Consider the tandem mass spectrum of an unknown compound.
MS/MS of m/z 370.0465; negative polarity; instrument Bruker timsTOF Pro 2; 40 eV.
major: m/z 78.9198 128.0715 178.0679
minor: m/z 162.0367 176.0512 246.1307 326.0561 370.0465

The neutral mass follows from [M-H]- as 370.0465 + 1.0073 = 371.0538 Da.
The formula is C16H19BrFNO3 (+1.5 ppm, RDBE 7).
Fragment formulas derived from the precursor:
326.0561 C15H18BrFNO-, loss of carbon dioxide (CO2)
178.0679 C10H9FNO-, loss of C6H9BrO2
176.0512 C10H7FNO-, loss of C6H11BrO2
128.0715 C6H10NO2-, loss of C10H8BrFO
78.9198 Br-, loss of C16H18FNO3; bromide
Output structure CC(Cc1ccc(F)c(Br)c1)C(=O)N1CCC(C)(C(=O)O)C1, formula C16H19BrFNO3.
